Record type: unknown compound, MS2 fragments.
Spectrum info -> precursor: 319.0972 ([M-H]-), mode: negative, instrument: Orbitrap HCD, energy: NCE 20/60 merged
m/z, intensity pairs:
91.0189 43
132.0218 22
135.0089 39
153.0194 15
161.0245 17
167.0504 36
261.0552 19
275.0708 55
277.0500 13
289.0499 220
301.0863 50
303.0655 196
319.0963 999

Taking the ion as [M-H]-, the neutral mass is 319.0972 + 1.0073 = 320.1045 Da.
Tolerance 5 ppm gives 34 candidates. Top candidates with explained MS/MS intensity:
C10H14F2N6O4 +0.1 ppm, 100%
C20H16O4 -1.2 ppm, 100%
C13H16N6O2S -3.3 ppm, 100%
Equal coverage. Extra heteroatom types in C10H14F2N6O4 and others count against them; C20H16O4 stands (-1.2 ppm, RDBE 13).
Proposed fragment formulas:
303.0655 C19H11O4-, loss of CH4
301.0863 C20H13O3-, loss of water (H2O)
289.0499 C18H9O4-, loss of C2H6
275.0708 C18H11O3-, loss of C2H4O
91.0189 C6H3O-, loss of C14H12O3
Here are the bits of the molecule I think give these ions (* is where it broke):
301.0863 *c1ccc2c(=O)c(-c3ccc4c(c3)C=CC(C)(C)O4)coc2c1
289.0499 *C1(*)C=Cc2cc(-c3coc4cc(O)ccc4c3=O)ccc2O1
Reported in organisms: Cullen corylifolium, Erythrina sigmoidea, Erythrina sacleuxii and others
The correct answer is Corylin, C20H16O4, SMILES CC1(C)C=Cc2cc(-c3coc4cc(O)ccc4c3=O)ccc2O1.
